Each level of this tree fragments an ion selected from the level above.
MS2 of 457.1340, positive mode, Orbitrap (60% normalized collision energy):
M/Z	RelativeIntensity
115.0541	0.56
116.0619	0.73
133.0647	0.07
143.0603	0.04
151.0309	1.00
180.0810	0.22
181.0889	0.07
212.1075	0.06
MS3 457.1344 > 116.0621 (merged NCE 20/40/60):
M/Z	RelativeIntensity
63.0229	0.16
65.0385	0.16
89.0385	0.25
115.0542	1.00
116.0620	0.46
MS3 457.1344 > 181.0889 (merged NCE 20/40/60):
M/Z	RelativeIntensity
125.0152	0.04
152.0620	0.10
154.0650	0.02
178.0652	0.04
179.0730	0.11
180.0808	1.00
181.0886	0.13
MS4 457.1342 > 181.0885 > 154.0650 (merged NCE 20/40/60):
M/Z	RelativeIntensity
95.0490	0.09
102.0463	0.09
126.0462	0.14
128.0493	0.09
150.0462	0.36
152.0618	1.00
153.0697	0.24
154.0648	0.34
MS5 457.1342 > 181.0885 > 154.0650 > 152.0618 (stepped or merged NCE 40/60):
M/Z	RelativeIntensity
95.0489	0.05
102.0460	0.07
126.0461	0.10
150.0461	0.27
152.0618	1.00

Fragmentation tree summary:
C24H26ClN2O3S+ -(C15H18ClN2O3S)-> C9H8+
1. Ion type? [M+H]+
2. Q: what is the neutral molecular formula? C24H25ClN2O3S
3. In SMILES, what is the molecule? COc1ccc(S(=O)(=O)Nc2ccccc2CN(C)CC=Cc2ccc(Cl)cc2)cc1
4. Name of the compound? kn-92
